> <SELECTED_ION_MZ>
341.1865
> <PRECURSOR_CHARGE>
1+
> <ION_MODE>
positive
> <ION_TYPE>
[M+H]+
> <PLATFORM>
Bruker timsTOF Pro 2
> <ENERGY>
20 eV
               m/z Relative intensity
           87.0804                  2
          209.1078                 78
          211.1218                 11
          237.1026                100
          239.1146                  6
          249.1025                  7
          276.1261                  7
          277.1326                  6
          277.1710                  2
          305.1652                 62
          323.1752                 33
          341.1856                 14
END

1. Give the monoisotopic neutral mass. 340.1787
2. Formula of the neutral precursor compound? C20H24N2O3
3. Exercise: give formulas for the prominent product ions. 323.1752 C20H23N2O2+, 305.1652 C20H21N2O+, 277.1326 C18H17N2O+, 276.1261 C18H16N2O+, 249.1025 C16H13N2O+, 237.1026 C15H13N2O+, 211.1218 C14H15N2+, 209.1078 C14H13N2+
4. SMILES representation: OC(C)(CC)C(O)C(=O)Nc1ccc2c(c1)c1ccccc1n2CC
